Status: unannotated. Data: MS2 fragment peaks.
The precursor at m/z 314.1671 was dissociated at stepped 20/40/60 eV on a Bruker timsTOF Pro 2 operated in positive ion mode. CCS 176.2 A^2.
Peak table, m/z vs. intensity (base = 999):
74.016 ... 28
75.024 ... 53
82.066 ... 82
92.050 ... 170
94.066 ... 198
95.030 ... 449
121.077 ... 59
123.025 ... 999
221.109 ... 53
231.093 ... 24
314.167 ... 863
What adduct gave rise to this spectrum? [M+H]+
Deduce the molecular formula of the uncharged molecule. C18H20FN3O
Proposed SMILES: O=C(c1ccc(F)cc1)N(Cc1cccnc1)CC1CCNC1
